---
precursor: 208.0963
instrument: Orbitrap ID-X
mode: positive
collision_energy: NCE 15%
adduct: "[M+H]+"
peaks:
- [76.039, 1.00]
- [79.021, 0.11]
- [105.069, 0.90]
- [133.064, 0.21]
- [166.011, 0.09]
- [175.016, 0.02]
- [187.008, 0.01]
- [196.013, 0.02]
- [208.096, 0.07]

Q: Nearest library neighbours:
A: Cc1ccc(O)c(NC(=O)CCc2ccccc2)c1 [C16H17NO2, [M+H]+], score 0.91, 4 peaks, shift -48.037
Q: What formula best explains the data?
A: C11H13NO3
Q: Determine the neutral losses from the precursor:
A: C2H5NO2 (glycine) to 133.064
Q: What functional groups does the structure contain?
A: carboxylic acid, amide, benzene ring
Q: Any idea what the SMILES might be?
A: O=C(O)CNC(=O)CCc1ccccc1
Q: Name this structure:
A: Phenylpropionylglycine
